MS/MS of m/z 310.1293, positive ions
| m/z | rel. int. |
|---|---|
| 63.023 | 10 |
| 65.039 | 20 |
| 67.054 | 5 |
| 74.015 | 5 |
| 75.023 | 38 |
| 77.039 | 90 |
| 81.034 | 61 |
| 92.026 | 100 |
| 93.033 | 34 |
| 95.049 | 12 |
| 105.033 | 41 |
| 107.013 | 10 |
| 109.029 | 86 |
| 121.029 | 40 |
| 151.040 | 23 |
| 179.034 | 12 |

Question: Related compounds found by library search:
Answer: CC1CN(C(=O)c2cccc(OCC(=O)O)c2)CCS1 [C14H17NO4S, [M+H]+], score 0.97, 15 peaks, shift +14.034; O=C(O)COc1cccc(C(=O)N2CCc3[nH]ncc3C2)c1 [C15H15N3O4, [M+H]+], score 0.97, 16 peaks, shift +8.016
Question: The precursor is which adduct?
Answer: [M+H]+
Question: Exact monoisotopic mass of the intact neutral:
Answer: 309.1212
Question: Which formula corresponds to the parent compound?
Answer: C15H19NO6
Question: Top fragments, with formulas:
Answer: 109.029 C6H5O2+, 105.033 C7H5O+, 92.026 C6H4O+, 81.034 C5H5O+, 77.039 C6H5+
Question: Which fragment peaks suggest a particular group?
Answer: 105.033 = benzoyl, 77.039 = phenyl
Question: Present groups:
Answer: carboxylic acid; amide; methoxy; benzene ring; pyrrolidine
Question: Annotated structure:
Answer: COC1CN(C(=O)c2cccc(OCC(=O)O)c2)CC1OC
Question: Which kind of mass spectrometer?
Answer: Bruker timsTOF Pro 2
Question: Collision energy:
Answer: 60 eV
Question: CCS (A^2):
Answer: 171.9
